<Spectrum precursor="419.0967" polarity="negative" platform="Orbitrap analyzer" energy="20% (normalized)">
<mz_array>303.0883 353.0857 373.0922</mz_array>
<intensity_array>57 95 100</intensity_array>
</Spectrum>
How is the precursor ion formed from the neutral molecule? [M+HCOO]-
Possible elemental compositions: C16H10N10O2 (-0.9 ppm), C18H13F3N4O2 (-1.5 ppm), C15H22F4O2S2 (-3.3 ppm), C24H11FN4 (+4.6 ppm); 75 CHNOPSFCl formulas within 5 ppm
Formula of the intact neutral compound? C18H13F3N4O2
Parent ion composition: C19H14F3N4O4-
Note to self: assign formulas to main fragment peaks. 373.0922 C18H12F3N4O2-; 353.0857 C18H11F2N4O2-; 303.0883 C17H11N4O2-
What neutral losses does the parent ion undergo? CH2O2 (formic acid from the adduct) to 373.0922
Please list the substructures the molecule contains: amide; aniline nitrogen; benzene ring; pyrimidine; aryl fluoride
2D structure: O=C(Nc1ccc(OC(F)F)cc1F)c1cccc(Nc2ncccn2)c1
